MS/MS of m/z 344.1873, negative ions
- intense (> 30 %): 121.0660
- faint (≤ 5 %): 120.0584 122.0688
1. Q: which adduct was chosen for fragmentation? [M-H]-
2. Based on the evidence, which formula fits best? C20H27NO4
3. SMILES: c1ccc(C)c(OCC(C)NC(=O)C23CCC(C(=O)O)(CC2)C3)c1C
4. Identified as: 4-{[1-(2,6-dimethylphenoxy)propan-2-yl]carbamoyl}bicyclo[2.2.1]heptane-1-carboxylic acid
5. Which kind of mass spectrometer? Bruker timsTOF Pro 2
6. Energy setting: 60 eV
7. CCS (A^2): 198.4
